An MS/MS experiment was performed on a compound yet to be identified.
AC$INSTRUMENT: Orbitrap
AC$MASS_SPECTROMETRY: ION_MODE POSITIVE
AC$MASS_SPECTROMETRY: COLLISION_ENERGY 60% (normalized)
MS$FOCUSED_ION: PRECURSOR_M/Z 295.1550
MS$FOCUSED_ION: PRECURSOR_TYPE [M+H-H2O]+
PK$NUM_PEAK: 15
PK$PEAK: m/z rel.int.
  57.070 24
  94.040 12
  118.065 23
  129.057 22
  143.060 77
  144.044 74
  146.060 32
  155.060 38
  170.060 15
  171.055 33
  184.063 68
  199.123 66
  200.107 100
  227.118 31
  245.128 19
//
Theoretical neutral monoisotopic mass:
312.1586
Precursor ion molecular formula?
C17H19N4O+
Fragment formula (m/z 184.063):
C11H8N2O+
Anyone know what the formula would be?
C17H20N4O2
What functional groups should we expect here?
amide, benzene ring, indole, pyrazole
Resolved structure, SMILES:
c12cccc(OCC(=O)Nc3ccn[nH]3)c1ccn2CC(C)C
